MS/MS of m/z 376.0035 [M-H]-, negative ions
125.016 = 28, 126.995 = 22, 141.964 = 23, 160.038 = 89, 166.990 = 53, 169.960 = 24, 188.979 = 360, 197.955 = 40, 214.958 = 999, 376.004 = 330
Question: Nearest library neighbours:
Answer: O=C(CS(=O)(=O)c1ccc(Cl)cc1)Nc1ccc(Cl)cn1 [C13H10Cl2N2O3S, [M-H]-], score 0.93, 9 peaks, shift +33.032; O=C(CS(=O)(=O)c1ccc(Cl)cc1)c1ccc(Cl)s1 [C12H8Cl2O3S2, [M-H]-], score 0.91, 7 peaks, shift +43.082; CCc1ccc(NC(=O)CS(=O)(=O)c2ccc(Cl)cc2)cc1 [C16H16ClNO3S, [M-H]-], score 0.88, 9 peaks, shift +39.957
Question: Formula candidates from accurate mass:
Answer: C18H13ClFNOS2 (-0.9 ppm), C15H11ClF3NO3S (+2.0 ppm), C9H16ClN3O7S2 (-2.8 ppm), C7H15ClF3N3O5S2 (+3.7 ppm), C20H8ClNO5 (+4.4 ppm); 174 CHNOPSFCl formulas within 10 ppm
Question: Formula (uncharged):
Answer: C15H11ClF3NO3S
Question: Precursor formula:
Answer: C15H10ClF3NO3S-
Question: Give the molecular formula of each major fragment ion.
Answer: 214.958 C8H4ClO3S-, 197.955 C8H3ClO2S-, 188.979 C7H6ClO2S-, 160.038 C7H5F3N-
Question: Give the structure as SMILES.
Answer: O=C(CS(=O)(=O)c1ccc(Cl)cc1)Nc1ccc(C(F)(F)F)cc1
Question: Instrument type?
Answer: Bruker timsTOF Pro 2
Question: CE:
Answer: stepped 20/40/60 eV
Question: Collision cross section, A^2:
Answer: 179.8
